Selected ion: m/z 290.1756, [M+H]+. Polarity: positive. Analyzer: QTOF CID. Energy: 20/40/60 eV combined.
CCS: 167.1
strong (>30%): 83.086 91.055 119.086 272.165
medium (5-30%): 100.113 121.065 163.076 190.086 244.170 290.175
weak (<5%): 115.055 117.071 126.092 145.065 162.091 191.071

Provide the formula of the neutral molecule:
C17H23NO3
Which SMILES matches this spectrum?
CC(CC(=O)NC1CCCCC1)(C(=O)O)c1ccccc1
